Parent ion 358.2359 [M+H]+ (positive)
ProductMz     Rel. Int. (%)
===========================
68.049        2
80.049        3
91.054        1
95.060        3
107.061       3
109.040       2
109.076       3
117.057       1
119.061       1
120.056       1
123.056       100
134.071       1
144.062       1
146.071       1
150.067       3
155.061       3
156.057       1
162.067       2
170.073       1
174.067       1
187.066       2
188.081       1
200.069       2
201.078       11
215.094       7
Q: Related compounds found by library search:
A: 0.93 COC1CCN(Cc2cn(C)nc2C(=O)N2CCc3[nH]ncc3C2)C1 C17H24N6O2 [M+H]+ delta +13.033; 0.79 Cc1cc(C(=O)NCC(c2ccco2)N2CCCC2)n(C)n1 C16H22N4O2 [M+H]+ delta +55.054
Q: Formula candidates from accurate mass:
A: C18H27N7O (+2.6 ppm), C20H36ClNS (+8.2 ppm), C12H32ClN7O3 (+8.7 ppm); 24 CHNOPSFCl formulas within 10 ppm
Q: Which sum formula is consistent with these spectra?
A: C18H27N7O
Q: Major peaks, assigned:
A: 215.094 C11H11N4O+; 201.078 C10H9N4O+; 123.056 C6H7N2O+
Q: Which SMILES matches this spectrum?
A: C(c1cn(C)nc1C(=O)N1CCc2[nH]ncc2C1)N1CCC(N(C)C)C1
Q: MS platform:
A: Bruker timsTOF Pro 2
Q: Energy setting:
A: 60 eV
Q: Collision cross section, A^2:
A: 191.0
